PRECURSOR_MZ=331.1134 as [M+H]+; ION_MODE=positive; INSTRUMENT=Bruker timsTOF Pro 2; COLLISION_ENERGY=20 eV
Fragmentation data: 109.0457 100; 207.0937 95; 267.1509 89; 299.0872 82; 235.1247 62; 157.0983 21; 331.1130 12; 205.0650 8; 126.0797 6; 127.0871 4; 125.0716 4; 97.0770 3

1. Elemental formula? C14H19FN2O4S
2. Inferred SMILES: S(=O)(=O)(Cc1cccc(F)c1)N1CCCN(C(=O)OC)CC1
